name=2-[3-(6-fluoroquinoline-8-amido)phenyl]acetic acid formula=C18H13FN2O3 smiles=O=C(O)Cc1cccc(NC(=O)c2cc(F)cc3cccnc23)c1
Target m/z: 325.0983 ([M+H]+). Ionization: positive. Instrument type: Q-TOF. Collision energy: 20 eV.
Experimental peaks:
ABUNDANT | 174.036 [C10H5FNO+]	325.099 [C18H14FN2O3+]
LESS ABUNDANT | 192.046	279.093 [C17H12FN2O+]	307.089 [C18H12FN2O2+]
